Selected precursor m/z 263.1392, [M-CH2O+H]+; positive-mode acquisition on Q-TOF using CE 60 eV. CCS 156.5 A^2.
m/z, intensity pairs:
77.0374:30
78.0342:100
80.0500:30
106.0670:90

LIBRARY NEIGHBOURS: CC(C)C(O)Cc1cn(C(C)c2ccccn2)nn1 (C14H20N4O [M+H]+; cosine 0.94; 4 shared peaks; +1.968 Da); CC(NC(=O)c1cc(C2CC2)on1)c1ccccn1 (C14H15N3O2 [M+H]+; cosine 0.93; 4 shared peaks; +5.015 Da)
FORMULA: C15H20N2O4
SMILES: CCc1cccnc1C(=O)N1CCCC1(COC)C(=O)O
